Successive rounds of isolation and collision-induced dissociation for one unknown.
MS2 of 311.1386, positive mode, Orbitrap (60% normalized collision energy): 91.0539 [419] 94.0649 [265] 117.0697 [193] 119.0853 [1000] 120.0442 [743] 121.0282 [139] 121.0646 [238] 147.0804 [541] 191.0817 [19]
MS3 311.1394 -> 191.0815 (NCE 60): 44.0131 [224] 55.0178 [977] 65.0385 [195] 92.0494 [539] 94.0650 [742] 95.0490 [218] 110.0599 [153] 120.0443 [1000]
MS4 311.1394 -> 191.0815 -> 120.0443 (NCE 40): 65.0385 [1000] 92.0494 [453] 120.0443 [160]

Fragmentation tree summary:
C18H19N2O3+ -(C8H8O)-> C10H11N2O2+ -(C3H5NO)-> C7H6NO+
Question: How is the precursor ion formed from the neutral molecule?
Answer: [M+H]+
Question: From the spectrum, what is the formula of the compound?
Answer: C18H18N2O3
Question: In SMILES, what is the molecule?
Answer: O=C(N)c1ccc(NC(=O)C2CCc3cc(C)ccc3O2)cc1
Question: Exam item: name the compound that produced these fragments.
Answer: N-(4-carbamoylphenyl)-6-methyl-3,4-dihydro-2H-1-benzopyran-2-carboxamide
